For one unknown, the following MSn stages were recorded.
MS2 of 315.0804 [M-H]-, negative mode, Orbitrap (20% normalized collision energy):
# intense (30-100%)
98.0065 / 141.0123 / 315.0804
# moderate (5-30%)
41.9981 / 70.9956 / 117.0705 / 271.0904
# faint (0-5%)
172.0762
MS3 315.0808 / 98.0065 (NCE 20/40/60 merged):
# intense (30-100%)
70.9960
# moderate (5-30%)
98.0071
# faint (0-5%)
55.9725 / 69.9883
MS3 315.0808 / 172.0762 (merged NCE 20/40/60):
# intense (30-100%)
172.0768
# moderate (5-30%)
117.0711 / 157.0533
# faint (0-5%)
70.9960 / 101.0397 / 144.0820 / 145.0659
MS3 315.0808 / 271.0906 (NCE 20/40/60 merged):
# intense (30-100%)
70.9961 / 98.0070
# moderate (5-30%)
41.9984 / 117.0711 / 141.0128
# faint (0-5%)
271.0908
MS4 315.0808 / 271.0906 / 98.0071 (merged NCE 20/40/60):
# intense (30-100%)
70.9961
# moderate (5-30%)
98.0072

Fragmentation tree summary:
C16H15N2O3S-, minus C12H11NO3 gives C4H4NS-
C16H15N2O3S-, minus C5H5NO2S gives C11H10NO-
C16H15N2O3S-, minus CO2 gives C15H15N2OS-, minus C11H11NO gives C4H4NS-
Question: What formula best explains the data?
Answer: C16H16N2O3S
Question: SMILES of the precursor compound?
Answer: Cc1ncsc1C(=O)N1CC(C(=O)O)C(c2ccccc2)C1
Question: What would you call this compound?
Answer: (3S,4R)-1-(4-methyl-1,3-thiazole-5-carbonyl)-4-phenylpyrrolidine-3-carboxylic acid
